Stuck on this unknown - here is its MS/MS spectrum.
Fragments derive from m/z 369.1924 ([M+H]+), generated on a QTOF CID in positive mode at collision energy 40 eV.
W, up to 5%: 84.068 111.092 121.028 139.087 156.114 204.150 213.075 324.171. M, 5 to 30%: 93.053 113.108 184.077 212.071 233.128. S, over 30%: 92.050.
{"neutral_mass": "368.1848", "precursor_ion": "C20H25N4O3+", "fragments": "233.128 C13H17N2O2+, 212.071 C13H10NO2+, 184.077 C12H10NO+, 156.114 C7H14N3O+, 113.108 C6H13N2+, 111.092 C6H11N2+, 92.050 C6H6N+, 84.068 C4H8N2+", "formula": "C20H24N4O3", "rdbe": "11", "groups": "amide; tertiary amine; benzene ring; pyridine; piperazine", "smiles": "CC(C(N)=O)N1CCN(C(=O)c2ccccc2OCc2cccnc2)CC1"}
